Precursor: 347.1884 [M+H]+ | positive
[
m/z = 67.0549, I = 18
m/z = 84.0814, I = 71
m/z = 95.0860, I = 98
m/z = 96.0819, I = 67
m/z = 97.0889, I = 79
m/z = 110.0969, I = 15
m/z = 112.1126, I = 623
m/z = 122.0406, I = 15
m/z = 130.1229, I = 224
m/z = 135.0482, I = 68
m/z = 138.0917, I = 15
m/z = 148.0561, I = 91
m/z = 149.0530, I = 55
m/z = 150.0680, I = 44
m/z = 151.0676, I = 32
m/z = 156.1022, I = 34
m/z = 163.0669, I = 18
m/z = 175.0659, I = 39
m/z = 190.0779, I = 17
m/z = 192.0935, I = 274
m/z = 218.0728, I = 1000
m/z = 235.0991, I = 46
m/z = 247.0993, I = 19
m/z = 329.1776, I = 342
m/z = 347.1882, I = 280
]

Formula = C18H23FN4O2
Precursor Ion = C18H24FN4O2+
Neutral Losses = H2O (water) to 329.1776
Smiles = Cc1cc(NC(=O)N2CCCC2C(C)(C)O)nn1-c1cccc(F)c1
Instrument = Bruker timsTOF Pro 2
Collision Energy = stepped 20/40/60 eV
Ccs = 186.8
